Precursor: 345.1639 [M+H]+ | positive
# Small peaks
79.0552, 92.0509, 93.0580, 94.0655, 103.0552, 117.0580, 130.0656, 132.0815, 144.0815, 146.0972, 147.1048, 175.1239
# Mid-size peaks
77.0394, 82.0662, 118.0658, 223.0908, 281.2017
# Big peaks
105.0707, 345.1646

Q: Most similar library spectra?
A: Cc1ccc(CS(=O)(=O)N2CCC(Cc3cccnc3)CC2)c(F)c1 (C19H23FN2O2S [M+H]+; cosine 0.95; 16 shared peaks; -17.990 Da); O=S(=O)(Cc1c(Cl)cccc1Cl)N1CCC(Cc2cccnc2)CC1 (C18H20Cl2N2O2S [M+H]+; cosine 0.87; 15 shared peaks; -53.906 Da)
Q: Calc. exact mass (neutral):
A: 344.1558
Q: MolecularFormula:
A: C19H24N2O2S
Q: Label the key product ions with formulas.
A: 223.0908 C11H15N2OS+, 118.0658 C8H8N+, 105.0707 C8H9+, 82.0662 C5H8N+, 77.0394 C6H5+
Q: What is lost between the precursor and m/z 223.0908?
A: C8H10O
Q: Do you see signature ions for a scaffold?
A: 77.0394 = phenyl
Q: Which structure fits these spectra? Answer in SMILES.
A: C1(Cc2cccnc2)CCN(S(=O)(=O)Cc2ccccc2C)CC1
Q: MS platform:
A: Bruker timsTOF Pro 2
Q: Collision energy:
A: stepped 20/40/60 eV
Q: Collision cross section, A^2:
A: 179.5
